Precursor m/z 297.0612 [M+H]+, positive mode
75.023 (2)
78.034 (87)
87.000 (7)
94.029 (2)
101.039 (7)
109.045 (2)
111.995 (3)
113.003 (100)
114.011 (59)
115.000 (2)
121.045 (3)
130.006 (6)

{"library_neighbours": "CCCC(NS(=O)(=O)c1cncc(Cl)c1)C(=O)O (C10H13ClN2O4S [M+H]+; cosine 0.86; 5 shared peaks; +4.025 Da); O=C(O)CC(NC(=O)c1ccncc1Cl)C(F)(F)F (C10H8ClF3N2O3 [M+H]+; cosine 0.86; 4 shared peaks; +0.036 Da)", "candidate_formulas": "C7H13F4N2O4P (-3.3 ppm), C14H11ClF2N2O (+3.8 ppm), C8H13ClF4N2O3 (-3.9 ppm), C10H16O8S (-9.0 ppm); 57 CHNOPSFCl formulas within 10 ppm", "formula": "C14H11ClF2N2O", "precursor_ion": "C14H12ClF2N2O+", "name": "3-chloro-N-[2-(2,6-difluorophenyl)ethyl]pyridine-4-carboxamide", "smiles": "O=C(NCCc1c(F)cccc1F)c1ccncc1Cl", "instrument": "Bruker timsTOF Pro 2", "collision_energy": "60 eV"}
